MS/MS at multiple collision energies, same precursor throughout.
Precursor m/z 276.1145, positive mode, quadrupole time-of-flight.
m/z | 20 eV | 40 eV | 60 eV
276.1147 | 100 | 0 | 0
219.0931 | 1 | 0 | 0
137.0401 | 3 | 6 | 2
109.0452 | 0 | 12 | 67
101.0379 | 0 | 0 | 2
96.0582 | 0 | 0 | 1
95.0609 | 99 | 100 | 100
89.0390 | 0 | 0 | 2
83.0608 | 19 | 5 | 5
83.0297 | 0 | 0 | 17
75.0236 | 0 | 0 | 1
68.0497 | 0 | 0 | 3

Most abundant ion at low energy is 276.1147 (C14H15FN3O2+); at high energy it is 95.0609 (C5H7N2+).
adduct	[M+H]+
formula	C14H14FN3O2
smiles	Cn1cc(CNC(=O)C2Cc3cc(F)ccc3O2)cn1
